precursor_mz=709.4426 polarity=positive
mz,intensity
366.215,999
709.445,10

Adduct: [2M+Na]+
Formula: C20H29N3O2
Precursor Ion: C40H58N6NaO4+
Instrument: Bruker timsTOF Pro 2
Collision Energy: 20 eV
Ccs: 266.4
